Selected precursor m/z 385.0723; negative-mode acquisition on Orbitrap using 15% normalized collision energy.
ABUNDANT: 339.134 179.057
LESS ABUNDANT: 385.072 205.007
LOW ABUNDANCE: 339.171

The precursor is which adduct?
[M-H]-
Which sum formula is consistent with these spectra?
C16H14N6O4S
Predicted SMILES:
Cn1ccnc1C1(CNC(=O)c2cc3cc[nH]c(=O)c3s2)NC(=O)NC1=O
